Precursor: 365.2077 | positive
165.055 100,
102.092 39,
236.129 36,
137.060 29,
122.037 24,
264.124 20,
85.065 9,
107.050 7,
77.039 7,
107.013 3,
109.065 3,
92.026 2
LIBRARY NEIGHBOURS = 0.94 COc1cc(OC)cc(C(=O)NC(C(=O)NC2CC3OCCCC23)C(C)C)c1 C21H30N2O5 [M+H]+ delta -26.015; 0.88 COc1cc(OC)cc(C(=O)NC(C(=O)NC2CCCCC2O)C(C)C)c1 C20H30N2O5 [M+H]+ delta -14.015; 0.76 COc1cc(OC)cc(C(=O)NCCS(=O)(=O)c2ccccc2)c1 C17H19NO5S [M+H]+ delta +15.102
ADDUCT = [M+H]+
CANDIDATE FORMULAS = C19H34ClFOS (+0.4 ppm), C19H28N2O5 (+1.7 ppm), C12H26ClFN10 (-2.8 ppm), C14H29ClN6O3 (+4.0 ppm), C14H26F2N6O3 (-8.3 ppm); 45 CHNOPSFCl formulas within 10 ppm
FORMULA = C19H28N2O5
GROUPS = amide, methoxy, benzene ring
SMILES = C1(CNC(=O)C(NC(=O)c2cc(OC)cc(OC)c2)C(C)C)CCCO1
NAME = 2-[(3,5-dimethoxyphenyl)formamido]-3-methyl-N-[(oxolan-2-yl)methyl]butanamide
INSTRUMENT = Bruker timsTOF Pro 2
COLLISION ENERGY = stepped 20/40/60 eV
CCS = 195.8
